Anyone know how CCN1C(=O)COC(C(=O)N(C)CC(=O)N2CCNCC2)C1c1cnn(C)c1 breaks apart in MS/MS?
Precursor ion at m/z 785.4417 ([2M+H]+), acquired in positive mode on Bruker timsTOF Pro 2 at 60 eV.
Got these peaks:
TALL (over 30%): 236.104 | MEDIUM (5 to 30%): 208.108, 184.109, 158.130 | SHORT (up to 5%): 320.171, 234.088, 109.077, 95.062
